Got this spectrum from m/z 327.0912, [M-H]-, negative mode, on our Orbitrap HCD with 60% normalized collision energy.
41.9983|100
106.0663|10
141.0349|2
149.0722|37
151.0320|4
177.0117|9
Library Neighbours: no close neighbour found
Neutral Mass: 328.0979
Candidate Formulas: C14H18FN2O4P (-1.1 ppm), C18H17ClN2O2 (+1.9 ppm), C10H21ClN4O4S (+3.9 ppm); 35 CHNOPSFCl formulas within 5 ppm
Formula: C18H17ClN2O2
Diagnostic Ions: 41.9983 = cyanate
Smiles: Cc1ccc(NC(=O)C2CC2c2ccc(Cl)cc2)cc1C(N)=O
